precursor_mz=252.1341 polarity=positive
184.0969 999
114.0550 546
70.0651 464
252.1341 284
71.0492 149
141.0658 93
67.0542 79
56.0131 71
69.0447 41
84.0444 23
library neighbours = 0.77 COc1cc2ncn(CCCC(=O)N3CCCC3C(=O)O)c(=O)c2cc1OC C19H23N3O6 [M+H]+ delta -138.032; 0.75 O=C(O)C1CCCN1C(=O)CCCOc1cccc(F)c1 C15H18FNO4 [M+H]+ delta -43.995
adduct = [M+H]+
candidate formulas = C10H19F2N3S (+0.2 ppm), C12H17N3O3 (-0.7 ppm), C7H18ClN7O (+2.7 ppm)
formula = C12H17N3O3
fragments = 184.0969 C9H14NO3+; 114.0550 C5H8NO2+; 71.0492 C4H7O+; 70.0651 C4H8N+; 67.0542 C5H7+
rdbe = 6
groups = carboxylic acid, amide, pyrrolidine, imidazole
smiles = O=C(O)CC1CCCN1C(=O)CCn1ccnc1
instrument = Orbitrap ID-X, MSn scans merged into one pseudo-MS2
collision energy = merged NCE 20/30/40/60
